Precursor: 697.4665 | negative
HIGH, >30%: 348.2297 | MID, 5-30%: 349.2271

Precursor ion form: [2M-H]-
Molecular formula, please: C19H31N3O3
Peak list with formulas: 348.2297 C19H30N3O3-
MS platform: Bruker timsTOF Pro 2
Collision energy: 60 eV
Collision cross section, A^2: 278.6
